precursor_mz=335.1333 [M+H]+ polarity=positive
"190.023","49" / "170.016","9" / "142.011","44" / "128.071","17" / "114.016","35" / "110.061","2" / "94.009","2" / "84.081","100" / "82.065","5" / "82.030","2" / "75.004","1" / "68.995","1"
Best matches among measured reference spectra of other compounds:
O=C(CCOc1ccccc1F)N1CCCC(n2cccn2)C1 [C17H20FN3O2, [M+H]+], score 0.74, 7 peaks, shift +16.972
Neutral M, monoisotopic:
334.1253
Formulas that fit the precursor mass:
C12H24F2O6S (-0.4 ppm), C13H17F3N4O3 (+2.2 ppm), C13H23ClN4O2S (+9.0 ppm); 65 CHNOPSFCl formulas within 10 ppm
Empirical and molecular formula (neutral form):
C13H17F3N4O3
Assign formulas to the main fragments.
190.023 C6H3F3N3O+, 170.016 C6H2F2N3O+, 128.071 C6H10NO2+, 84.081 C5H10N+, 82.065 C5H8N+
Compound:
3-(2-hydroxyethoxy)-N-[6-(trifluoromethyl)pyridazin-3-yl]piperidine-1-carboxamide
Deduced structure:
O=C(Nc1ccc(C(F)(F)F)nn1)N1CCCC(OCCO)C1
Instrument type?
Bruker timsTOF Pro 2
Which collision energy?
60 eV
CCS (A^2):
170.3
